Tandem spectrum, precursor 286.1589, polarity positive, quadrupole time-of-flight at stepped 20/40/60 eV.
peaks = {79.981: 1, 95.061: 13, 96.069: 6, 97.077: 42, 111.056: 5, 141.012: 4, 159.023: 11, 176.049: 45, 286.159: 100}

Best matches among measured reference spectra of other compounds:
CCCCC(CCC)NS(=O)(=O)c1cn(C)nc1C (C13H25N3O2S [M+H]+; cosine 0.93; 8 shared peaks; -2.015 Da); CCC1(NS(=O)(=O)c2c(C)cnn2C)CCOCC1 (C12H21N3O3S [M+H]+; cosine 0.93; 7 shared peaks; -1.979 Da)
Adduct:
[M+H]+
Identify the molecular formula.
C13H23N3O2S
Can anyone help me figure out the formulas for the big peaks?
141.012 C5H5N2OS+, 97.077 C5H9N2+, 96.069 C5H8N2+, 95.061 C5H7N2+
Predicted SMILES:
CCC1CCCC(NS(=O)(=O)c2c(C)n[nH]c2C)C1
